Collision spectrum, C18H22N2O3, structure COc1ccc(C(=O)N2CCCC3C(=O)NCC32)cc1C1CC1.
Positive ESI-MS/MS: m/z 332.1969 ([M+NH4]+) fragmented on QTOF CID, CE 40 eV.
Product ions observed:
ProductMz	intensity	ion
81.070	14	C6H9+
96.081	12	C6H10N+
98.097	100	C6H12N+
115.123	9
117.070	15	C9H9+
119.086	23	C9H11+
125.107	13	C7H13N2+
126.092	45	C7H12NO+
129.070	49	C10H9+
131.073	7	C9H9N+
141.103	84	C7H13N2O+
146.097	97	C10H12N+
164.107	17	C10H14NO+
169.097	16	C8H13N2O2+
172.076	10	C11H10NO+
174.092	30	C11H12NO+
190.087	7	C11H12NO2+
296.176	9
314.187	13
315.175	13
